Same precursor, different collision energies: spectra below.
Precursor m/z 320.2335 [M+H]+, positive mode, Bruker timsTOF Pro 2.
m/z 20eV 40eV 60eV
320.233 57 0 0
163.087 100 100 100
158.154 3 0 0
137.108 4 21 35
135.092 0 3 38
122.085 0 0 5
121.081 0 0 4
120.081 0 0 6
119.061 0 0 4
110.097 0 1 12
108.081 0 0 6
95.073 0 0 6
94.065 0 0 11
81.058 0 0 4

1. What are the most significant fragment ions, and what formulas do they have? 163.087 C9H11N2O+, 137.108 C8H13N2+, 135.092 C8H11N2+, 110.097 C7H12N+, 94.065 C6H8N+
2. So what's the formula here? C18H29N3O2
3. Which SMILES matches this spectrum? Cc1cc(C)c(NC(=O)NC(C)(CO)C2CCCCC2)c(C)n1
